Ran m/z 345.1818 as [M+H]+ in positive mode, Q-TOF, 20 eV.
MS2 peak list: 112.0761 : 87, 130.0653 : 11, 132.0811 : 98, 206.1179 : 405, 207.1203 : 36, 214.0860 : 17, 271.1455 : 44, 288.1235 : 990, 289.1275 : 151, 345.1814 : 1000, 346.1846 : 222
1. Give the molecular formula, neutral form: C19H24N2O4
2. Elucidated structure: CCOC(=O)C1CCN(C(=O)C2CC(=O)N(CC)C2)c2ccccc21
